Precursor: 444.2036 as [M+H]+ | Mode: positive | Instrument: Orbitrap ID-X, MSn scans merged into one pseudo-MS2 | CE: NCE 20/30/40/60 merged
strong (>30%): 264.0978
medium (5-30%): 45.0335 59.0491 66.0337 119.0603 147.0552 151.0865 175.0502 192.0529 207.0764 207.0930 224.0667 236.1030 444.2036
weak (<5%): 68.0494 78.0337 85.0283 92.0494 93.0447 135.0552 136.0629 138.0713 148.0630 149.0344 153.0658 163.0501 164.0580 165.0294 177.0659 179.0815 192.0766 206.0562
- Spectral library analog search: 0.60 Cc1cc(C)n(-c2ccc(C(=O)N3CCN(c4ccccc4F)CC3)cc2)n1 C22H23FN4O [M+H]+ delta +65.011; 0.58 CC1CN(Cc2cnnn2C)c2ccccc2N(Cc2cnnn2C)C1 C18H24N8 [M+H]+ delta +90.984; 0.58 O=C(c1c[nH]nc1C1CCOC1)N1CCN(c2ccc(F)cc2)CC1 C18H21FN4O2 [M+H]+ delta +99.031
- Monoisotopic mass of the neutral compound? 443.1969
- Formulas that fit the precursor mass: C19H39Cl2N3S2 (+0.2 ppm), C22H26FN5O4 (-1.3 ppm), C13H29N7O10 (-2.9 ppm), C20H34ClN5S2 (+4.3 ppm), C17H30ClN9OS (-4.4 ppm); 71 CHNOPSFCl formulas within 5 ppm
- MolecularFormula: C22H26FN5O4
- Which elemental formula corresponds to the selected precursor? C22H27FN5O4+
- Any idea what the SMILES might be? COCCn1c(C(=O)N2CCN(c3ccccc3F)CC2)cc2c(=O)n(C)c(=O)n(C)c21
